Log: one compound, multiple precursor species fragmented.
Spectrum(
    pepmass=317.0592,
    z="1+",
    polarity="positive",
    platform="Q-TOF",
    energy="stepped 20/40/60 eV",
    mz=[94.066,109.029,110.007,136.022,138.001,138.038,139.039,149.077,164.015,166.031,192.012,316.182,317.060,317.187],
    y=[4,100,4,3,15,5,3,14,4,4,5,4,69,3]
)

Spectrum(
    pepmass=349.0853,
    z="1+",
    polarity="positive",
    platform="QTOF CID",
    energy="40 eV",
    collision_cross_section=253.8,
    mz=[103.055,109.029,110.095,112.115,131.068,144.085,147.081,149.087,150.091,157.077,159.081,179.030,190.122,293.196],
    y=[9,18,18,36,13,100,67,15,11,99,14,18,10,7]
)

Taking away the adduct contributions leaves 348.0781 from 317.0592 as [M+H-CH3OH]+; 348.0780 from 349.0853 as [M+H]+.
What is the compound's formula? C16H16N2O5S. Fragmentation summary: from the [M+H-CH3OH]+ precursor, 192.012 C9H6NO2S+, 138.038 C7H8NS+, 138.001 C6H4NOS+, 109.029 C6H5O2+, 94.066 C6H8N+. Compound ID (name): methyl 2-[3-(2-methylfuran-3-amido)-2-oxopyrrolidin-1-yl]thiophene-3-carboxylate. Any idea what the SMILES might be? COC(=O)c1ccsc1N1CCC(NC(=O)c2ccoc2C)C1=O.
